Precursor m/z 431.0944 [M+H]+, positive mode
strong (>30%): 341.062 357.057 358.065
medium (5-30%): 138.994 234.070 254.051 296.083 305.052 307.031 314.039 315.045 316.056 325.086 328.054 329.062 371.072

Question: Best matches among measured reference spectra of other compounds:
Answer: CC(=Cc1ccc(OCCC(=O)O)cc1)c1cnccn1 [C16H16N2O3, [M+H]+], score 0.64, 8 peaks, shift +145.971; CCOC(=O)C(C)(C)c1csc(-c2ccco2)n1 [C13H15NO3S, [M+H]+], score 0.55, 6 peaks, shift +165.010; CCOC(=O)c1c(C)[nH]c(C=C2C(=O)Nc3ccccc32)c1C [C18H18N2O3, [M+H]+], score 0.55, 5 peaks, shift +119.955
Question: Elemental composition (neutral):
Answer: C20H19ClN4O3S
Question: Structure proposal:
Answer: COC(=O)CC1N=C(c2ccc(Cl)cc2)c2c(sc(CO)c2C)-n2c(C)nnc21
Question: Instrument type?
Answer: Orbitrap ID-X
Question: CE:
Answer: NCE 60
